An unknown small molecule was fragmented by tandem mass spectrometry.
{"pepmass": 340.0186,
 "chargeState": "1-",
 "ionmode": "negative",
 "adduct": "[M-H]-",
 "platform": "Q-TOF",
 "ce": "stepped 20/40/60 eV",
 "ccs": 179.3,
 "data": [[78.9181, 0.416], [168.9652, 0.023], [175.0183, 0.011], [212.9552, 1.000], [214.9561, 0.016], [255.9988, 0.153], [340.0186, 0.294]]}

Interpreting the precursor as [M-H]- gives M = 340.0186 + 1.0073, i.e. 341.0259 Da.
Allowing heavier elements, C14H16BrNO4 fits at -1.2 ppm (RDBE 7).
The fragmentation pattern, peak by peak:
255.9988 C10H11BrNO2-, loss of C4H4O2
78.9181 Br-, loss of C14H15NO4; bromide
Compound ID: 2-[4-(3-bromo-2-methylbenzoyl)morpholin-2-yl]acetic acid; molecular formula C14H16BrNO4; SMILES Cc1c(Br)cccc1C(=O)N1CCOC(CC(=O)O)C1
